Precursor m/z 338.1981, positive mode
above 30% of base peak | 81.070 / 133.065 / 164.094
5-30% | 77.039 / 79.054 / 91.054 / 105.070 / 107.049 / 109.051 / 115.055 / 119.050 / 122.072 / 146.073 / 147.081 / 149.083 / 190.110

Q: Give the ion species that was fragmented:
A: [M+H]+
Q: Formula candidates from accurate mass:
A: C19H23N5O (+1.7 ppm), C12H28N5O4P (+8.7 ppm), C17H33Cl2NO (-9.2 ppm); 23 CHNOPSFCl formulas within 10 ppm
Q: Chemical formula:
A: C19H23N5O
Q: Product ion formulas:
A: 164.094 C7H10N5+, 133.065 C9H9O+, 81.070 C6H9+
Q: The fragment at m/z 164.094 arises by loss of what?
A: C12H14O
Q: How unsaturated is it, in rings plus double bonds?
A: 11
Q: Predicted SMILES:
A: Cc1cc(N(C)C2CC(Oc3ccccc3)C2(C)C)n2ncnc2n1
Q: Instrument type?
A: Bruker timsTOF Pro 2
Q: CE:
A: 40 eV
Q: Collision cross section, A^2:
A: 185.6
